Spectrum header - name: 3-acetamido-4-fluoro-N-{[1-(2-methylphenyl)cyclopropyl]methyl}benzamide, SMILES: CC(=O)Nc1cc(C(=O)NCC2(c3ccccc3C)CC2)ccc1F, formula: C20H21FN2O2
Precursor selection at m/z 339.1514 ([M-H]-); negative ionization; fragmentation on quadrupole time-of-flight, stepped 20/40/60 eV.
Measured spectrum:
131.0365 -- 9
132.0470 -- 16
187.0534 -- 7
319.1448 -- 100
339.1529 -- 3
